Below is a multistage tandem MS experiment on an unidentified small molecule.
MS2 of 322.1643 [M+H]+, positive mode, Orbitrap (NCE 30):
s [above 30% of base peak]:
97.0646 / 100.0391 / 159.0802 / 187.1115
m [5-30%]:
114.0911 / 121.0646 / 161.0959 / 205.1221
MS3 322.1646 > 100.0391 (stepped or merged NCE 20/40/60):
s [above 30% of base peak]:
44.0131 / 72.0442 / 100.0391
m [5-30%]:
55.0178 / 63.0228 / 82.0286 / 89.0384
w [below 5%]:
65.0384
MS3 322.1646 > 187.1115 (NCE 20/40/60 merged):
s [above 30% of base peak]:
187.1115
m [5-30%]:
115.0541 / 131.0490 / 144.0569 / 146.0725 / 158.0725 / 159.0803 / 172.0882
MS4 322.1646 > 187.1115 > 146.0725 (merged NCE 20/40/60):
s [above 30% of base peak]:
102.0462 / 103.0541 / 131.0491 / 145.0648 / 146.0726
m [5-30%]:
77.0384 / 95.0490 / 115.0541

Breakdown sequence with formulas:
C17H24NO5+ -(C13H18O3)-> C4H6NO2+
C17H24NO5+ -(C4H9NO4)-> C13H15O+ -(C3H5)-> C10H10O+
{"formula": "C17H23NO5", "smiles": "COc1ccc(C2(CNC(=O)CCC(=O)O)CCOCC2)cc1"}
